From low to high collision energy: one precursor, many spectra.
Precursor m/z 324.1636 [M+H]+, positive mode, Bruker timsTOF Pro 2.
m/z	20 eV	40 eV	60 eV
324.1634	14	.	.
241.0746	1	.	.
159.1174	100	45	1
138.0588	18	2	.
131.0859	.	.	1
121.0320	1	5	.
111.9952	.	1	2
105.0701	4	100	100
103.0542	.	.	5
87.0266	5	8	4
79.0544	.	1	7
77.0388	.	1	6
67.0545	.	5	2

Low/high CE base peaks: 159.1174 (C12H15+) / 105.0701 (C8H9+).
FORMULA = C17H25NO3S
SMILES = C(CCNC(=O)C1(c2cccc(C)c2)CCCC1)S(C)(=O)=O
